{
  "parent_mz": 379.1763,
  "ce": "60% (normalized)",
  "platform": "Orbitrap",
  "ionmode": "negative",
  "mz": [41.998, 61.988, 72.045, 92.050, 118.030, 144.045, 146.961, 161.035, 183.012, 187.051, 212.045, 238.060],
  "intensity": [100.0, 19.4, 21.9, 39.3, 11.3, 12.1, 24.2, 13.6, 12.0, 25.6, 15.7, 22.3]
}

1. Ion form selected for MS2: [M-H]-
2. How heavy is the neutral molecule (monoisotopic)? 380.1848
3. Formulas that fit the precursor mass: C18H28ClF3N2O (-1.7 ppm), C19H23F3N4O (+3.1 ppm), C21H24N4O3 (-3.3 ppm), C17H20N10O (+3.7 ppm); 38 CHNOPSFCl formulas within 5 ppm
4. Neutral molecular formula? C21H24N4O3
5. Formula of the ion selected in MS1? C21H23N4O3-
6. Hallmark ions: 41.998 = cyanate
7. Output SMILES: C1CN(C(=O)CC)CCN(C(=O)c2cccc(NC(=O)c3cccnc3)c2)C1
